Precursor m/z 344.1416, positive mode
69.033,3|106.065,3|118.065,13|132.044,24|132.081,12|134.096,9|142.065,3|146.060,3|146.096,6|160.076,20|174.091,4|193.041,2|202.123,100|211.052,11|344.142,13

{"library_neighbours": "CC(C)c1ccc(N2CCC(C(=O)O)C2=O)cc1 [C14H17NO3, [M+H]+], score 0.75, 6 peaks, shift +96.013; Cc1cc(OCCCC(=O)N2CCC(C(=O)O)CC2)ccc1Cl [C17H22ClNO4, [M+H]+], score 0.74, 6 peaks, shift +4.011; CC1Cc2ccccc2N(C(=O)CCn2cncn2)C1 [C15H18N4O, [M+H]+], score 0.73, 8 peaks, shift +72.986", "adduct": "[M+H]+", "formula": "C20H22ClNO2", "smiles": "C(COc1ccc(Cl)cc1C)CC(=O)N1CCCc2ccccc21", "instrument": "Orbitrap ID-X", "collision_energy": "merged NCE 20/30/60"}
